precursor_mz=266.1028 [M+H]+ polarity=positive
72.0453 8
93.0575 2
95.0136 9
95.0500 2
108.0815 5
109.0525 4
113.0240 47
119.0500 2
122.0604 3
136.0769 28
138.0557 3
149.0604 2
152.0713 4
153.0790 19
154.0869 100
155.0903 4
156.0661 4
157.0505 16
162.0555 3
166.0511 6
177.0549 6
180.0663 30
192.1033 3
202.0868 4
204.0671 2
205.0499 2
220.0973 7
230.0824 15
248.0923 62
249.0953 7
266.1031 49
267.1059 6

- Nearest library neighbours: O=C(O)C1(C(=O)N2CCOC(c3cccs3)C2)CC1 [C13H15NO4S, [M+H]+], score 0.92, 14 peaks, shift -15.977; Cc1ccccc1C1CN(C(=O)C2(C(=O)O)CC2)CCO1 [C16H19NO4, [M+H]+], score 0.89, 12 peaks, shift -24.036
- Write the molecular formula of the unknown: C13H15NO5
- List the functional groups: carboxylic acid; amide; morpholine; furan
- Molecular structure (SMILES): O=C(O)C1(C(=O)N2CCOC(c3ccco3)C2)CC1
- So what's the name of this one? 1-[2-(furan-2-yl)morpholine-4-carbonyl]cyclopropane-1-carboxylic acid
- MS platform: Bruker timsTOF Pro 2
- CE: 20 eV
- Collision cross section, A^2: 155.0
